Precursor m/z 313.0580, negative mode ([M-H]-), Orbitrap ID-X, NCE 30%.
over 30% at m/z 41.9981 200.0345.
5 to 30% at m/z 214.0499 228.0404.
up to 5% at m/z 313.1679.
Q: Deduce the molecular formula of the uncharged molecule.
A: C14H10N4O5
Q: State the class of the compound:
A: Organoheterocyclic compounds > Azolidines > Imidazolidines
Q: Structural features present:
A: imide; nitro; urea; benzene ring; furan
Q: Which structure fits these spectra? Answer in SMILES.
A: O=C1CN(N=Cc2ccc(-c3ccc([N+](=O)[O-])cc3)o2)C(=O)N1
Q: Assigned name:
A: dantrolene
